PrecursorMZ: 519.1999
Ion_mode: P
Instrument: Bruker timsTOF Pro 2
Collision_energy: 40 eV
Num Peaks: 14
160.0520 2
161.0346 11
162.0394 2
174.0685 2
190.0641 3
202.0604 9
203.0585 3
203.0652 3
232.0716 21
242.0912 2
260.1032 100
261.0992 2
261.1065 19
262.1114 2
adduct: [2M+H]+
neutral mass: 259.0957
formula: C13H13N3O3
groups: amide; benzene ring; imidazole
smiles: N1(C(=O)c2ccc3[nH]c(=O)[nH]c3c2)CCC12COC2
